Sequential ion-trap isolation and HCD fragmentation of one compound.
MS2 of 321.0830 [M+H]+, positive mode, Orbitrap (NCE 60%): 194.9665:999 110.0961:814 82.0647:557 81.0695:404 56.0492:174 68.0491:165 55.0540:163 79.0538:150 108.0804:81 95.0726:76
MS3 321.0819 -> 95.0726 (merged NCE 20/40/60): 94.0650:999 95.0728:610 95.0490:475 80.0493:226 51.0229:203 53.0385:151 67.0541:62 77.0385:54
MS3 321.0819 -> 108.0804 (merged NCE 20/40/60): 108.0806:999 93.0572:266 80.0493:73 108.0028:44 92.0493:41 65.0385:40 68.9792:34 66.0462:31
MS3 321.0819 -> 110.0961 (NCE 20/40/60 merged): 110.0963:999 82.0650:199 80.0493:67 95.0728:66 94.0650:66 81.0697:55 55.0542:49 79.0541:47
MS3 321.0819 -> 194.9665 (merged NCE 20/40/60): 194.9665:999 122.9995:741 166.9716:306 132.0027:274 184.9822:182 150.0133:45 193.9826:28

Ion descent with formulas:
C16H18ClN2OS+ -(C10H9ClNOS)-> C6H9N+
C16H18ClN2OS+ -(C9H8ClNOS)-> C7H10N+
C16H18ClN2OS+ -(C9H6ClNOS)-> C7H12N+
C16H18ClN2OS+ -(C7H14N2)-> C9H4ClOS+
Which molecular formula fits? C16H17ClN2OS
Give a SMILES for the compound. s1c(C(=O)NC2CN3CCC2CC3)cc2cccc(Cl)c12
Name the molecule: Encenicline
